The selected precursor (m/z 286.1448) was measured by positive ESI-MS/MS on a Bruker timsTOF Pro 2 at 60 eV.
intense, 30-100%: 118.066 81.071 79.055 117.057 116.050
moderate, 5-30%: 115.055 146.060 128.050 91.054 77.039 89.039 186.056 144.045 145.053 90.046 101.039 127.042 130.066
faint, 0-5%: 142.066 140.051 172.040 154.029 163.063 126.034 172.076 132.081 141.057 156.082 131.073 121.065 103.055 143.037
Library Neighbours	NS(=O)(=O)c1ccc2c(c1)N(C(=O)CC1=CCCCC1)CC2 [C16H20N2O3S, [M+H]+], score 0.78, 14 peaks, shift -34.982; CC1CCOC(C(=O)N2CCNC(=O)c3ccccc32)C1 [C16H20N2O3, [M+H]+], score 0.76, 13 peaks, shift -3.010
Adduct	[M+H]+
Formula	C17H19NO3
Precursor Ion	C17H20NO3+
Smiles	COC(=O)c1ccc2c(c1)CCN2C(=O)C1CC=CCC1
